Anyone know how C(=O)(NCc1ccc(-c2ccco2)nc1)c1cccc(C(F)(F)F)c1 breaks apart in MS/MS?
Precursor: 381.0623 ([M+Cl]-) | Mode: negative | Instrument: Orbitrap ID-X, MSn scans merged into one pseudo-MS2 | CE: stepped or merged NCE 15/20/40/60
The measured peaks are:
145.027 (328), 199.051 (120), 345.085 (999), 381.061 (281)
